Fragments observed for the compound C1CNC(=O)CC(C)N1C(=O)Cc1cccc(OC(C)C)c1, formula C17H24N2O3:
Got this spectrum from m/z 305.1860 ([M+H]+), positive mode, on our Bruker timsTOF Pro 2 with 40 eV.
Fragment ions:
86.0604  0.721, 107.0495  1.000, 112.0763  0.484, 129.1028  0.095, 149.0967  0.424, 177.1032  0.198, 178.0870  0.338, 220.1337  0.156
CCS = 173.2
